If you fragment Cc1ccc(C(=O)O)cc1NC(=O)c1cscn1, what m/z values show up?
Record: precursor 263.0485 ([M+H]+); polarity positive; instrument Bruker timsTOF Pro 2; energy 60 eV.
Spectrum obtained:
m/z	relative abundance
111.986	100
107.050	4
106.065	13
91.055	3
85.986	5
83.990	99
79.054	12
77.039	33
